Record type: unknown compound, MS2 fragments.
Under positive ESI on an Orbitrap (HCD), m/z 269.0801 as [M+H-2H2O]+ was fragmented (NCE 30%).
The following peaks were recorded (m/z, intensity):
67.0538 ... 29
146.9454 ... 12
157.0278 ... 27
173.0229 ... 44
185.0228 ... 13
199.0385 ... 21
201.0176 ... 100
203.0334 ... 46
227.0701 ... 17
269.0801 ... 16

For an [M+H-2H2O]+ ion, the uncharged species has mass 269.0801 + 35.0139 = 304.0940 Da.
Against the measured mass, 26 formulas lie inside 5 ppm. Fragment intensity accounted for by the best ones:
C10H17N4O5P +1.0 ppm, 49%
C14H18F2O3S -1.7 ppm, 82%
C16H16O6 -2.4 ppm, 96%
C8H18ClFN4O5 -3.4 ppm, 87%
Final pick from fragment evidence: C16H16O6, at -2.4 ppm, RDBE 9.
Peak-by-peak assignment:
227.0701 C14H11O3+, loss of C2H2O
203.0334 C11H7O4+, loss of C5H6
201.0176 C11H5O4+, loss of C5H8
199.0385 C12H7O3+, loss of C4H6O
173.0229 C10H5O3+, loss of C6H8O
157.0278 C10H5O2+, loss of C6H8O2
67.0538 C5H7+, loss of C11H6O4
Pieces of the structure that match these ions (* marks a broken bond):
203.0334 *Oc1c2occc2cc2ccc(=O)oc12
201.0176 *Oc1c2occc2cc2ccc(=O)oc12
Confirmed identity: Heraclenol, C16H16O6, CC(C)(O)C(O)COc1c2occc2cc2ccc(=O)oc12
Which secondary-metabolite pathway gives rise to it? Shikimates and Phenylpropanoids; Coumarins
What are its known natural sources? Skimmia laureola, Rhadinothamnus rudis, Metrodorea flavida, Decatropis bicolor, among others
